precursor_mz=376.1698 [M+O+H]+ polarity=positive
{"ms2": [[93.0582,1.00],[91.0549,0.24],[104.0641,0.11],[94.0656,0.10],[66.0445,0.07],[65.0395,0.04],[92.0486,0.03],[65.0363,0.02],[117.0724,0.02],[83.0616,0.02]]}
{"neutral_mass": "359.1667", "candidate_formulas": "C14H20F3N7O (-1.5 ppm), C19H25N3O2S (+2.4 ppm), C9H26FN9OS2 (-2.7 ppm), C16H29ClF3NS (+4.1 ppm), C11H29N5O4S2 (+4.2 ppm); 64 CHNOPSFCl formulas within 10 ppm", "formula": "C19H25N3O2S", "fragments": "94.0656 C6H8N+, 93.0582 C6H7N+, 91.0549 C7H7+, 66.0445 C5H6+, 65.0395 C5H5+", "smiles": "CC(C)c1ccc(S(=O)(=O)N2CCN(Cc3ccccn3)CC2)cc1", "instrument": "Bruker timsTOF Pro 2", "collision_energy": "60 eV", "ccs": "193.6"}
